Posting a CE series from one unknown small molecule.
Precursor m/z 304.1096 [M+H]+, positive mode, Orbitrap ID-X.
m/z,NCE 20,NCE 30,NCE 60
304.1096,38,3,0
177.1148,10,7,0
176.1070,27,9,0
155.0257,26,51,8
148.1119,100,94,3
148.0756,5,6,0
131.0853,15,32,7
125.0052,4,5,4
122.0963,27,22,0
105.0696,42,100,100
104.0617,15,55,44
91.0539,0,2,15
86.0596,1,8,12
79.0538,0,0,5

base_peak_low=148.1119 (C10H14N+); base_peak_high=105.0696 (C8H9+)
Q: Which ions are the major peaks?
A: 176.1070 C11H14NO+; 155.0257 C8H8ClO+; 148.1119 C10H14N+; 122.0963 C8H12N+; 105.0696 C8H9+; 104.0617 C8H8+; 91.0539 C7H7+; 86.0596 C4H8NO+
Q: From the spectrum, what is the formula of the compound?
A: C17H18ClNO2
Q: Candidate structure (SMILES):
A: c1ccc(OC(C)C(=O)NCCc2ccccc2)c(Cl)c1
